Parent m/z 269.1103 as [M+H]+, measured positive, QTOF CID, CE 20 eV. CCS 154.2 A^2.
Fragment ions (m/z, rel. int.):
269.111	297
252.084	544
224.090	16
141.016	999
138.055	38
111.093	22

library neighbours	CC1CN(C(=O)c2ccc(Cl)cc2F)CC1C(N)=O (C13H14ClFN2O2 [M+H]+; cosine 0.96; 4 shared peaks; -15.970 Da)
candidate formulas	C15H18ClFO (0.0 ppm), C13H14F2N2O2 (+2.6 ppm), C11H19F2O3P (-3.6 ppm), C18H17Cl (+4.3 ppm), C8H15ClF2N6 (+5.8 ppm); 20 CHNOPSFCl formulas within 10 ppm
formula	C13H14F2N2O2
precursor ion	C13H15F2N2O2+
fragments	252.084 C13H12F2NO2+, 141.016 C7H3F2O+, 138.055 C7H8NO2+
rdbe	7
smiles	CC1CN(C(=O)c2ccc(F)cc2F)CC1C(N)=O
name	(3S,4S)-1-(2,4-difluorobenzoyl)-4-methylpyrrolidine-3-carboxamide
